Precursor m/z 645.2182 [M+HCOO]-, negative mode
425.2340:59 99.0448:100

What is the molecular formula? C31H36O12
What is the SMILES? C(C)(=CC)C(=O)OC1CC2(CCC(=O)OC2(C)C)C(=C)C23OC45C(=O)OC(C)(C(=O)C4(C(=O)OC5C)C12C)C3OC(C)=O
Instrument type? Orbitrap ID-X
Energy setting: 20% (normalized)
